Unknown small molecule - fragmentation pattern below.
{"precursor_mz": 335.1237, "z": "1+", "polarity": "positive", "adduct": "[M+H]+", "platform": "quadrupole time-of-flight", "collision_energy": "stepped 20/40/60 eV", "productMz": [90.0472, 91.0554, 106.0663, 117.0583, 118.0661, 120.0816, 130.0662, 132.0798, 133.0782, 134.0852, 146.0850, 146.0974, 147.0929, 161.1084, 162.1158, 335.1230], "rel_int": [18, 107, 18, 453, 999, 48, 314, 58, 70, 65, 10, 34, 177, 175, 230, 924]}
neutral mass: 334.1151
precursor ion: C17H20FN2O2S+
fragments: 132.0798 C9H10N+
formula: C17H19FN2O2S
rdbe: 9
groups: tertiary amine; aniline nitrogen; sulfonamide; benzene ring; aryl fluoride
name: 1-(2-fluoro-3-methylbenzenesulfonyl)-4-methyl-2,3,4,5-tetrahydro-1H-1,4-benzodiazepine
smiles: Cc1cccc(S(=O)(=O)N2CCN(C)Cc3ccccc32)c1F
